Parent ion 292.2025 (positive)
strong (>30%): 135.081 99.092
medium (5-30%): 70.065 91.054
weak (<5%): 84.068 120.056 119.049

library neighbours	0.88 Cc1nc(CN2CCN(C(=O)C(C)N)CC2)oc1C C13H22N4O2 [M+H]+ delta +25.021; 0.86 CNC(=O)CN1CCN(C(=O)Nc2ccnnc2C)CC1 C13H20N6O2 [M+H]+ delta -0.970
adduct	[M+H]+
formula	C16H25N3O2
fragments	135.081 C9H11O+, 99.092 C5H11N2+, 91.054 C7H7+, 84.068 C4H8N2+, 70.065 C4H8N+
smiles	CN(Cc1ccc(OC)c(C)c1)C(=O)C1CNCCN1C
instrument	Bruker timsTOF Pro 2
collision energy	40 eV
ccs	171.4
